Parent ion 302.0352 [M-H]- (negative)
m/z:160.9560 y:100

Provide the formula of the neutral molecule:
C13H15Cl2NO3
Peak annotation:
160.9560 C6H3Cl2O-
Detected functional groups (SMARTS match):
carboxylic acid; tertiary amine; benzene ring; pyrrolidine; aryl chloride
Putative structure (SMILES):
O=C(O)CCN1CCC(Oc2ccc(Cl)c(Cl)c2)C1
Instrument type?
Bruker timsTOF Pro 2
CE:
20 eV
CCS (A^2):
181.6
